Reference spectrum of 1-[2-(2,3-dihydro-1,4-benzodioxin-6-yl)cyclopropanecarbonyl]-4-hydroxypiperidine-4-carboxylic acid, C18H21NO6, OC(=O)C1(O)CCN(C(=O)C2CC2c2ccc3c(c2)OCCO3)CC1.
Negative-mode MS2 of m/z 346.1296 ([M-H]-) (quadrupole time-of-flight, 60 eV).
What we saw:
| m/z | I [%] | label |
| :-: | :-: | :-: |
| 147.045 | 100 | C9H7O2- |
| 105.035 | 40 | C7H5O- |
| 69.035 | 38 | C4H5O- |
| 175.041 | 26 | C10H7O3- |
| 144.067 | 23 | C6H10NO3- |
| 98.062 | 22 | C5H8NO- |
| 192.068 | 21 | C10H10NO3- |
| 129.033 | 21 | C9H5O- |
| 149.062 | 15 | C9H9O2- |
| 121.029 | 14 | C7H5O2- |
| 119.048 | 13 | C8H7O- |
| 190.051 | 12 | C10H8NO3- |
| 103.055 | 12 | C8H7- |
| 96.047 | 11 | C5H6NO- |
| 218.083 | 10 | C12H12NO3- |
| 218.077 | 9 |  |
| 117.032 | 9 | C8H5O- |
| 146.036 | 9 | C9H6O2- |
| 97.029 | 9 | C5H5O2- |
| 170.065 | 8 |  |
Ion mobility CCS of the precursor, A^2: 195.5
